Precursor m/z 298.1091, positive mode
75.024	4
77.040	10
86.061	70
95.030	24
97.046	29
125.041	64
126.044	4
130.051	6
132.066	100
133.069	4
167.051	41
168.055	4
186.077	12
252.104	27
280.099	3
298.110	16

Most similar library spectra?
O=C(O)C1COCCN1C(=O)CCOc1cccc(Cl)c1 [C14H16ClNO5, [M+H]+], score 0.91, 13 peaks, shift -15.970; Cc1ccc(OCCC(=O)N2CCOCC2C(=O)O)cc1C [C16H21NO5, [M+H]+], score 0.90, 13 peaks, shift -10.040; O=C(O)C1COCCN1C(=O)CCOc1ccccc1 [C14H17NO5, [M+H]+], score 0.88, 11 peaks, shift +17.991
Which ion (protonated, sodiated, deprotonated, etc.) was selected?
[M+H]+
Identify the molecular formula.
C14H16FNO5
Parent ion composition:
C14H17FNO5+
Resolved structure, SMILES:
O=C(O)C1COCCN1C(=O)CCOc1ccccc1F
MS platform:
Bruker timsTOF Pro 2
Which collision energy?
20/40/60 eV combined
Collision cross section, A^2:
165.1
